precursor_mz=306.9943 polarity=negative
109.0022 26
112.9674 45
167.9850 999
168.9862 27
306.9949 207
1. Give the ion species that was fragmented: [M-H]-
2. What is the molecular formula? C9H7F3N4OS2
3. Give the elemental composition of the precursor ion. C9H6F3N4OS2-
4. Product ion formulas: 167.9850 C3HF3N3S-
5. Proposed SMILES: O=C(NCc1cccs1)Nc1nnc(C(F)(F)F)s1
6. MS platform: Bruker timsTOF Pro 2
7. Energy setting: 20/40/60 eV combined
8. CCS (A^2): 161.5
